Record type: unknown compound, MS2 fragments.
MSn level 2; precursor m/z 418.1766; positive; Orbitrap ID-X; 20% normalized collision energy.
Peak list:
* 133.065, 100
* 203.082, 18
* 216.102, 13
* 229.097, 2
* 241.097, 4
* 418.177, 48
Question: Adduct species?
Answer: [M+H]+
Question: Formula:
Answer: C24H23N3O4
Question: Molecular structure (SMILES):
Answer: COc1ccccc1-c1ccc(=O)n(C2CN(C(=O)C3OCCc4ccccc43)C2)n1
